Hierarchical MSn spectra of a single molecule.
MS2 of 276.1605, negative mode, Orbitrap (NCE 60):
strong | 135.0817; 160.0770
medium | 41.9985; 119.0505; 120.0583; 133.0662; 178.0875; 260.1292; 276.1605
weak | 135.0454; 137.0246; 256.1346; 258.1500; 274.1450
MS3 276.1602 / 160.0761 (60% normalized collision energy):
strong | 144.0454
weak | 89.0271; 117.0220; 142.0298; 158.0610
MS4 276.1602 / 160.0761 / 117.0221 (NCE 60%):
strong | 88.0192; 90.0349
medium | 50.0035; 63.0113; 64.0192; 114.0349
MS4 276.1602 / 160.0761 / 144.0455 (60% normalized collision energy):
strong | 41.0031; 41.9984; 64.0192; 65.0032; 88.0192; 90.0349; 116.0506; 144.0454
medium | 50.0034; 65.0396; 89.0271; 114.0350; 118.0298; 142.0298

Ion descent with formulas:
C16H22NO3-, minus C6H12O2 gives C10H10NO-, minus C3H7 gives C7H3NO-
C16H22NO3-, minus C6H12O2 gives C10H10NO-, minus CH4 gives C9H6NO-
Fragmented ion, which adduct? [M-H]-. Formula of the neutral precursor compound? C16H23NO3. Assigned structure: CC(C)c1ccc(C(=O)NC2CCCCC2O)c(O)c1.
